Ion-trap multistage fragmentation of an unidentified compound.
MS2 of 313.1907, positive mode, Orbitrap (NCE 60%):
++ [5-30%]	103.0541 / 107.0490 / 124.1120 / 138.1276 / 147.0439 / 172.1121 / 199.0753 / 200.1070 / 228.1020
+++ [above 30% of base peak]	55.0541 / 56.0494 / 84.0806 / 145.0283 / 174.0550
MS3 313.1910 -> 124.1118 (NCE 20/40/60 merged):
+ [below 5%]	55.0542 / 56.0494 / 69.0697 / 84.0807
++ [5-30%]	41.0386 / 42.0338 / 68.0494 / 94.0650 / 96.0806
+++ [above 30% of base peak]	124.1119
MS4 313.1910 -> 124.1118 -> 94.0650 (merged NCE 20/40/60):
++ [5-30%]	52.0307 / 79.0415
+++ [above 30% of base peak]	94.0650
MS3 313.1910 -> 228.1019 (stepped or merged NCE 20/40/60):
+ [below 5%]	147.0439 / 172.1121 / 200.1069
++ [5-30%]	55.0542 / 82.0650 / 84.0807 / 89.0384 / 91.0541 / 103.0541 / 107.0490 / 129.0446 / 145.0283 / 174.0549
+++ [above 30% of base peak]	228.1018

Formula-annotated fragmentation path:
C19H25N2O2+ -(C11H11NO2)-> C8H14N+ -(C2H6)-> C6H8N+
C19H25N2O2+ -(C5H11N)-> C14H14NO2+
ADDUCT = [M+H]+
FORMULA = C19H24N2O2
SMILES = O=c1cc(N2CCC(N3CCCCC3)CC2)c2ccccc2o1
NAME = 4-(1',4-bipiperidin-1-yl)-2H-chromen-2-one
